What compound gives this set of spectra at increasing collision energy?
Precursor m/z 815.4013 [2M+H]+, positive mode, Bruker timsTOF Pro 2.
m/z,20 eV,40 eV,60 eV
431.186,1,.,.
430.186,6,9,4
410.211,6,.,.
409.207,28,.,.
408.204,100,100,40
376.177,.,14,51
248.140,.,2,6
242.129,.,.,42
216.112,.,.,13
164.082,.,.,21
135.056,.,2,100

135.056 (C7H7N2O+) becomes the base peak at high energy, while 408.204 (C22H26N5O3+) holds that role at low energy.
{"fragments": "408.204 C22H26N5O3+; 376.177 C21H22N5O2+; 242.129 C14H16N3O+; 216.112 C12H14N3O+; 164.082 C8H10N3O+; 135.056 C7H7N2O+", "formula": "C22H25N5O3", "smiles": "COC1(c2nc(Cc3ccccc3)no2)CCN(C(=O)c2n[nH]c3c2CCC3)CC1"}
